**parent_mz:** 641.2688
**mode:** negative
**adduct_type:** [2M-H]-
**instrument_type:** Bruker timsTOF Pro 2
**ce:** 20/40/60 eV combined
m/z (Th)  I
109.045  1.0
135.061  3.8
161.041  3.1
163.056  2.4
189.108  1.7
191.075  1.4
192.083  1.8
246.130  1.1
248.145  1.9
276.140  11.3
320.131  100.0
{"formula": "C17H20FNO4", "fragments": "320.131 C17H19FNO4-; 276.140 C16H19FNO2-; 161.041 C10H6FO-; 135.061 C9H8F-", "smiles": "O=C(O)CN(C(=O)C1CC1c1cccc(F)c1)C1CCOCC1"}
